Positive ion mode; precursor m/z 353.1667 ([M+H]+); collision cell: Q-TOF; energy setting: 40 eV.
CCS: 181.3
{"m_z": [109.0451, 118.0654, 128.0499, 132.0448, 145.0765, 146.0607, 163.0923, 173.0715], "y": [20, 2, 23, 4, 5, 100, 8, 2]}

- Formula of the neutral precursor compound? C21H21FN2O2
- Molecular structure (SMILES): O=C(CC1C(=O)Nc2ccccc21)NC1CCC(c2cccc(F)c2)C1
